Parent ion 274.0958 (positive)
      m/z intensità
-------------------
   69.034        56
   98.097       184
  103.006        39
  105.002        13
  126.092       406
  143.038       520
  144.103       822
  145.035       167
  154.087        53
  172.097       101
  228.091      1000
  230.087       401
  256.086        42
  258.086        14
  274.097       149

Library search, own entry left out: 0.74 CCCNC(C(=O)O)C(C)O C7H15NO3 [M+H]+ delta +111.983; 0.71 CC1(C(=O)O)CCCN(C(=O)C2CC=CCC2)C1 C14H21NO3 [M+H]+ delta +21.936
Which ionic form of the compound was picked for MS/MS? [M+H]+
Candidate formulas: C11H16ClN3O3 (+1.8 ppm), C8H17ClFN3O4 (-2.3 ppm), C9H15N5O3S (-3.8 ppm), C9H21ClNO4P (-4.2 ppm), C7H14F3N5OS (+5.2 ppm); 26 CHNOPSFCl formulas within 10 ppm
Formula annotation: C11H16ClN3O3
Best-matching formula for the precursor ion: C11H17ClN3O3+
Major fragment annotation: 228.091 C10H15ClN3O+; 172.097 C8H14NO3+; 154.087 C8H12NO2+; 144.103 C7H14NO2+; 143.038 C6H8ClN2+; 126.092 C7H12NO+; 98.097 C6H12N+; 69.034 C4H5O+
Give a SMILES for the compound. CCC(NC(=O)C(C)(C)n1cc(Cl)cn1)C(=O)O
Which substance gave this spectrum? 2-[2-(4-chloro-1H-pyrazol-1-yl)-2-methylpropanamido]butanoic acid
Instrument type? Bruker timsTOF Pro 2
Collision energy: 20 eV
CCS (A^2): 158.7
